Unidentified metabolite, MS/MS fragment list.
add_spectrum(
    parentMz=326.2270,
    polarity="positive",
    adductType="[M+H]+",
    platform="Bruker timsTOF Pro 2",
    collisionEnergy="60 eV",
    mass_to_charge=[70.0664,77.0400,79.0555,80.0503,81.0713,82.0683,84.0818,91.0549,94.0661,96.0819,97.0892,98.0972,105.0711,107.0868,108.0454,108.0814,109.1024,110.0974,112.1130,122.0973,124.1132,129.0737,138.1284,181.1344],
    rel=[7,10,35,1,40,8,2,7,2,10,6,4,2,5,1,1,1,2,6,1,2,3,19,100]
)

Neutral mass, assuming [M+H]+: 326.2270 - 1.0073 = 325.2197 Da.
Of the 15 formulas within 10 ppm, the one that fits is C17H31N3OS (+2.9 ppm, RDBE 4).
How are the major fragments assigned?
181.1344 C10H17N2O+, loss of C7H15NS
138.1284 C9H16N+, loss of C8H16N2OS
112.1130 C7H14N+, loss of C10H18N2OS
96.0819 C6H10N+, loss of C11H22N2OS
91.0549 C7H7+, loss of C10H25N3OS
81.0713 C6H9+, loss of C11H23N3OS
79.0555 C6H7+, loss of C11H25N3OS
77.0400 C6H5+, loss of C11H27N3OS
70.0664 C4H8N+, loss of C13H24N2OS
The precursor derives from 1-{9-methyl-9-azabicyclo[3.3.1]nonan-3-yl}-3-[2-(methylsulfanyl)cyclohexyl]urea (C17H31N3OS), SMILES CSC1CCCCC1NC(=O)NC1CC2CCCC(C1)N2C.
